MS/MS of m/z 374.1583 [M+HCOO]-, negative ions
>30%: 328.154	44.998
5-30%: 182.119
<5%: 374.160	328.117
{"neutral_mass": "329.1603", "formula": "C17H22F3NO2", "rdbe": "6", "smiles": "C1CCCCC1CC(=O)NCC(O)c1ccc(C(F)(F)F)cc1", "instrument": "Orbitrap ID-X", "collision_energy": "NCE 20"}
